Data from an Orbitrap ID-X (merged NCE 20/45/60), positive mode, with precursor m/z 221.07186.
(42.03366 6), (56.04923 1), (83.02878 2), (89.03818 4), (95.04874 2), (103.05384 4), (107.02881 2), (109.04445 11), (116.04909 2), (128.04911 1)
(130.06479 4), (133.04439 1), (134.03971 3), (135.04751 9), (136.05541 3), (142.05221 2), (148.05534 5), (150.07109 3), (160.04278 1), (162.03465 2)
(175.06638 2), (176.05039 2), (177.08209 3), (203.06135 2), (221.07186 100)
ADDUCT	[M+H]+
NEUTRAL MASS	220.0648
CANDIDATE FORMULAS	C11H9FN2O2 (-1.0 ppm), C8H13ClF4 (+1.8 ppm), C6H10ClFN6 (+2.9 ppm), C12H13O2P (-3.3 ppm), C14H8N2O (+4.2 ppm); 6 CHNOPSFCl formulas within 5 ppm
FORMULA	C11H9FN2O2
RDBE	8
GROUPS	carboxylic acid, benzene ring, pyrazole, aryl fluoride
SMILES	Cn1cc(-c2ccc(F)c(C(=O)O)c2)cn1
NAME	2-fluoro-5-(1-methyl-1H-pyrazol-4-yl)benzoic acid
